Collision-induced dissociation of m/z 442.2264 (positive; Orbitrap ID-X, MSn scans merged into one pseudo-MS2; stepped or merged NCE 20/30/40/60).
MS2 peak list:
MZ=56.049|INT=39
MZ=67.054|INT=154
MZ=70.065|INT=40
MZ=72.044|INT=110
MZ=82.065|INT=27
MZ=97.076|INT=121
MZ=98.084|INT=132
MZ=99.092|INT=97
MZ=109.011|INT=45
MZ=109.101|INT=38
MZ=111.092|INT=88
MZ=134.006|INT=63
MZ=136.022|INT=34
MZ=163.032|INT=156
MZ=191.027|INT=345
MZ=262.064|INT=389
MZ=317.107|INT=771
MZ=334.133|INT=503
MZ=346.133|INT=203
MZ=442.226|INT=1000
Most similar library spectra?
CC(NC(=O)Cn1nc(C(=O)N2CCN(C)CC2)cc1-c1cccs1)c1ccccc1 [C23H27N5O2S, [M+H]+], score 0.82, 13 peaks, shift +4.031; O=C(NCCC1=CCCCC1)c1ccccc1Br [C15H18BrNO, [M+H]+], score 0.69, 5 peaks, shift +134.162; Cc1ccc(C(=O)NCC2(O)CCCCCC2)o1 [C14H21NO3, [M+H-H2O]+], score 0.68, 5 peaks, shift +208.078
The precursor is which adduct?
[M+H]+
Determine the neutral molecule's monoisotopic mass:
441.2198
Formula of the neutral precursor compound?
C23H31N5O2S
Assigned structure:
CN1CCN(C(=O)c2cc(-c3cccs3)n(CC(=O)NCCC3=CCCCC3)n2)CC1
